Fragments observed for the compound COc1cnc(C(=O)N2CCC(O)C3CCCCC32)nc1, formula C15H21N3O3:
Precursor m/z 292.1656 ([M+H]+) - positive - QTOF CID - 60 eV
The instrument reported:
- high [above 30% of base peak]: 109.0400 [C5H5N2O+]
- mid [5-30%]: 82.0293 [C4H4NO+]; 77.0392 [C6H5+]; 98.0967 [C6H12N+]; 79.0548 [C6H7+]; 137.0349 [C6H5N2O2+]
- low [below 5%]: 91.0552 [C7H7+]; 127.0505; 93.0704 [C7H9+]
